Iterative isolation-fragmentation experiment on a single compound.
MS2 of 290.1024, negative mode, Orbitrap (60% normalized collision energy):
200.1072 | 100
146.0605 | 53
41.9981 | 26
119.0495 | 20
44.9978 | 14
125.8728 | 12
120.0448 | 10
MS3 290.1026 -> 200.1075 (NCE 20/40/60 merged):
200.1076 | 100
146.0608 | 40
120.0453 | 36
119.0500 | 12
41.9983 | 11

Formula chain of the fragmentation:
C15H16NO5- -(C2H2O4)-> C13H14NO-
Selected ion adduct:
[M+HCOO]-
Formula:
C14H15NO3
Deduced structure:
O=C(O)c1cccc(C(=O)NC2CC=CCC2)c1
